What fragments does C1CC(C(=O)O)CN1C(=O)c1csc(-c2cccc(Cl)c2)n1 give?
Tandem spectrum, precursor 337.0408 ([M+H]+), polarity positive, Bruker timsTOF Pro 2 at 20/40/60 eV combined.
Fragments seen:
[98.0607,3] [150.0115,9] [159.0145,7] [166.9724,2] [193.9834,30] [221.9781,100] [239.9891,11] [319.0310,7] [337.0414,65]
Ion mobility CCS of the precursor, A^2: 177.7
